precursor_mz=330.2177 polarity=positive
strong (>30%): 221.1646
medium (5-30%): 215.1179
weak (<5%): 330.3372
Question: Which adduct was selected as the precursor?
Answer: [M+H]+
Question: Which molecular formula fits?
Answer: C19H27N3O2
Question: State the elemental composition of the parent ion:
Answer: C19H28N3O2+
Question: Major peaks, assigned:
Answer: 221.1646 C13H21N2O+, 215.1179 C13H15N2O+
Question: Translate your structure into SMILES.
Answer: Cc1cc(OCC2CCN(C3CCN(C4CC4)C3=O)CC2)ccn1
Question: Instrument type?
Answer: Orbitrap ID-X
Question: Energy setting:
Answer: NCE 20%
